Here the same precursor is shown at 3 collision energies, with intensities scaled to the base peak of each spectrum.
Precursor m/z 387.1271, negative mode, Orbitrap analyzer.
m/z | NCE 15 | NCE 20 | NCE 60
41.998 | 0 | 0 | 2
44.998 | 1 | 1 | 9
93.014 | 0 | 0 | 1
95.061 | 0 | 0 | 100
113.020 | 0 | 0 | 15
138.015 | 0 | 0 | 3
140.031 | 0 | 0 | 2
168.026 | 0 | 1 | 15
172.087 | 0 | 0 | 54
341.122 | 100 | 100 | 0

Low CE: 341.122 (C18H15F2N4O-) most intense. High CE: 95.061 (C5H7N2-) most intense.
State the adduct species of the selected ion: [M+HCOO]-. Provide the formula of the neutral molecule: C18H16F2N4O. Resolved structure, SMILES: Cc1cc(C)n(-c2ccc(C(=O)NCc3cc(F)cc(F)c3)cn2)n1. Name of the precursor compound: N-[(3,5-DIFLUOROPHENYL)METHYL]-6-(3,5-DIMETHYL-1H-PYRAZOL-1-YL)PYRIDINE-3-CARBOXAMIDE.
